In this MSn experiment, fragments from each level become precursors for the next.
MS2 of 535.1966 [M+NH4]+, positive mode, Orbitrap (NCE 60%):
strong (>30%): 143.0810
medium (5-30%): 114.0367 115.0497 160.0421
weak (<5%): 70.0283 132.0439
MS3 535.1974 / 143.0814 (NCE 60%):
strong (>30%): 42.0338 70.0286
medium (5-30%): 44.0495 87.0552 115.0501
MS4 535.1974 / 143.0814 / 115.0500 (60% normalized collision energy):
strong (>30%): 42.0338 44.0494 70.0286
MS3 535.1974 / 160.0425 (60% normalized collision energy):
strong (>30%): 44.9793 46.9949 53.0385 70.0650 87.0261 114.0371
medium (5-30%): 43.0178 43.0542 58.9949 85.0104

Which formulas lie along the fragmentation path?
C23H31N6O7S+, minus C17H20N4O5S gives C6H11N2O2+, minus C2H4 gives C4H7N2O2+
C23H31N6O7S+, minus C17H21N5O5 gives C6H10NO2S+
What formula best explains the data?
C23H27N5O7S
Class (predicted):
Amino acids, peptides, and analogues
Top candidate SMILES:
CCN1CCN(C(=O)NC(C(=O)NC2C(=O)N3C2SC(C)(C)C3C(=O)O)c2ccccc2)C(=O)C1=O
Name:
piperacillin
